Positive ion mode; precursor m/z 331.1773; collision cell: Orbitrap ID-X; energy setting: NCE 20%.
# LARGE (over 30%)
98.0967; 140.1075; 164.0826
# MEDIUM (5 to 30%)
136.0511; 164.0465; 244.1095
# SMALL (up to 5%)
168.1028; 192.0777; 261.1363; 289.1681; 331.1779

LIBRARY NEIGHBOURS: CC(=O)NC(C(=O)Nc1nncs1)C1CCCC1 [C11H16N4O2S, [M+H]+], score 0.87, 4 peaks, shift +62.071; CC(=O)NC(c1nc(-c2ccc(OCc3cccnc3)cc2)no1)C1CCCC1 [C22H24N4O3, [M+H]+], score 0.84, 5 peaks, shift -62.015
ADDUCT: [M+H]+
NEUTRAL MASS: 330.1692
FORMULA: C17H22N4O3
FRAGMENTS: 244.1095 C13H14N3O2+, 192.0777 C9H10N3O2+, 164.0826 C8H10N3O+, 164.0465 C7H6N3O2+, 140.1075 C8H14NO+, 136.0511 C6H6N3O+, 98.0967 C6H12N+
GROUPS: amide; pyridine
SMILES: CCOc1ncccc1-c1noc(C(NC(C)=O)C2CCCC2)n1
